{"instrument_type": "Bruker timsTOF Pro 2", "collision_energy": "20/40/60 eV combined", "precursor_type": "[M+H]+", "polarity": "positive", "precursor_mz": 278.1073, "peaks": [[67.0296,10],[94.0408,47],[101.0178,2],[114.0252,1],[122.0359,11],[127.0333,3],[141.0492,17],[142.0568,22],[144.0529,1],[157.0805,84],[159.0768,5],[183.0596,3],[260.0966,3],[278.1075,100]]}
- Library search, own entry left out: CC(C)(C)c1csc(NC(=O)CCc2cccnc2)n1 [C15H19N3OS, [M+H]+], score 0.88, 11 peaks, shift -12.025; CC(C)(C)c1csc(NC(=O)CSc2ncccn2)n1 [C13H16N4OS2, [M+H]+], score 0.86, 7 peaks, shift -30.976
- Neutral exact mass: 277.0997
- Formula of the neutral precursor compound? C12H15N5OS
- What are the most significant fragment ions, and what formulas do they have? 157.0805 C7H13N2S+, 142.0568 C6H10N2S+, 141.0492 C6H9N2S+, 122.0359 C5H4N3O+, 94.0408 C4H4N3+
- What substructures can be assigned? amide, thiazole
- Give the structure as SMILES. c1sc(NC(=O)c2nccnc2N)nc1C(C)(C)C
